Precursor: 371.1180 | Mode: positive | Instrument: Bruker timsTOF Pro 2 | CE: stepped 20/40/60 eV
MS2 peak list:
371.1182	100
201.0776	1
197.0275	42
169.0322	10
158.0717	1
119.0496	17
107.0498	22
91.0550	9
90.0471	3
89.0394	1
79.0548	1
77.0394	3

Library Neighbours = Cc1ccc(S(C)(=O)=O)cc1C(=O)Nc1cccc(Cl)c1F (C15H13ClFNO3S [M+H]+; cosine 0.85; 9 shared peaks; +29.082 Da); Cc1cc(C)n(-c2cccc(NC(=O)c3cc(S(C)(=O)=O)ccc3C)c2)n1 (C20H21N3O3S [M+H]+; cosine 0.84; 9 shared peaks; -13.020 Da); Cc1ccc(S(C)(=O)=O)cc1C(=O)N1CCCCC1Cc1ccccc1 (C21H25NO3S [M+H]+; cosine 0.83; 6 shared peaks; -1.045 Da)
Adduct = [M+H]+
Formula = C18H18N4O3S
Smiles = Cc1nc(-c2cccc(NC(=O)c3cc(S(C)(=O)=O)ccc3C)c2)n[nH]1
Name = 5-methanesulfonyl-2-methyl-N-[3-(5-methyl-1H-1,2,4-triazol-3-yl)phenyl]benzamide
